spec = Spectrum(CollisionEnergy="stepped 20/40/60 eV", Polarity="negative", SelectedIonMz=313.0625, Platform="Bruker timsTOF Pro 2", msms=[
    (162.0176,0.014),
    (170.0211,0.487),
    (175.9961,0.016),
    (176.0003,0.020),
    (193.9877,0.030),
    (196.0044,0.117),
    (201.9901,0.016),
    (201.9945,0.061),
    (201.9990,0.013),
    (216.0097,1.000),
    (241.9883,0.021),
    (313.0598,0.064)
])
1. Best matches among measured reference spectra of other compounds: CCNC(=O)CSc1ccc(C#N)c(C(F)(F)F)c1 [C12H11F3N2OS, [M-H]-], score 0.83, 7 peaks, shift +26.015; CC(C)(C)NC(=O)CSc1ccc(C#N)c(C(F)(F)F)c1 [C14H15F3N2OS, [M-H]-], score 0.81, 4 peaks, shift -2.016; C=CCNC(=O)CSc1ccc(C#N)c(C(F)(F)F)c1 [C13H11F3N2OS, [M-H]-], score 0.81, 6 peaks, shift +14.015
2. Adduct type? [M-H]-
3. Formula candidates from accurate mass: C14H13F3N2OS (-0.9 ppm), C12H20Cl2O5 (+3.2 ppm), C17H15O4P (-3.2 ppm), C9H11FN8O2S (-3.8 ppm), C14H11ClN6O (+4.7 ppm); 73 CHNOPSFCl formulas within 10 ppm
4. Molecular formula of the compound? C14H13F3N2OS
5. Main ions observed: 216.0097 C9H5F3NS-; 201.9945 C8H3F3NS-; 170.0211 C8H3F3N-
6. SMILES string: N#Cc1ccc(SCC(=O)NCC2CC2)cc1C(F)(F)F
